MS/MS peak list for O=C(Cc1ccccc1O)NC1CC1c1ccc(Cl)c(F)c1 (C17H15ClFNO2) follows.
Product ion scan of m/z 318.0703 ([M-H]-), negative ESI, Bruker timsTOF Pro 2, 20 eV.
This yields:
{"ms2": {"133.030": [100, "C8H5O2-"], "318.071": [75, "C17H14ClFNO2-"], "184.034": [29, "C9H8ClFN-"], "174.056": [10, "C10H8NO2-"], "107.050": [8, "C7H7O-"], "291.059": [6, "C16H13ClFO2-"], "143.007": [2, "C7H5ClF-"]}}
Ion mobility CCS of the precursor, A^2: 175.3
